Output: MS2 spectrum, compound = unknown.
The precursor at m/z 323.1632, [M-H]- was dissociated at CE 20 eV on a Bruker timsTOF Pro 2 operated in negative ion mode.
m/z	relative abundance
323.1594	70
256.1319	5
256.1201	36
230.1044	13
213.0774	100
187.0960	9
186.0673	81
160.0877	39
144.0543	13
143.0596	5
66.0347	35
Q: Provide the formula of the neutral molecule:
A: C17H20N6O
Q: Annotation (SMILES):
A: c1cccn1CCNC(=O)NC(C)c1cccc(-n2cncn2)c1
